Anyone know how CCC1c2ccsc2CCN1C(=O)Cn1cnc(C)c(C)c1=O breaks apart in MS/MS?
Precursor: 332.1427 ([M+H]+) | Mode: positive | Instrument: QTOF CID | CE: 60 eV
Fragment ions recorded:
151.0527=0.53  149.0427=0.36 [C9H9S+]  137.0717=0.42 [C7H9N2O+]  137.0376=0.48  136.0255=0.42  134.0188=0.43 [C8H6S+]  123.0256=0.41 [C7H7S+]  111.0267=0.36 [C6H7S+]  110.0604=0.29 [C6H8NO+]  109.0764=1.00 [C6H9N2+]  98.0606=0.62 [C5H8NO+]  97.0111=0.42 [C5H5S+]
